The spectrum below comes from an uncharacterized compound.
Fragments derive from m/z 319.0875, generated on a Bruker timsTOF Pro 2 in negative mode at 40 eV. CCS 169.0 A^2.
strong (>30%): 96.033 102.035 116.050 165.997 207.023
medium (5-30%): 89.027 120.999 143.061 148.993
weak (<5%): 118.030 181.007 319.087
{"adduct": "[M-H]-", "formula": "C14H16N4O3S", "groups": "methoxy; nitrile; sulfonamide; benzene ring; pyrazole", "name": "3-cyano-N-[1-(4-methoxy-1-methyl-1H-pyrazol-3-yl)ethyl]benzene-1-sulfonamide", "smiles": "COc1cn(C)nc1C(C)NS(=O)(=O)c1cccc(C#N)c1"}
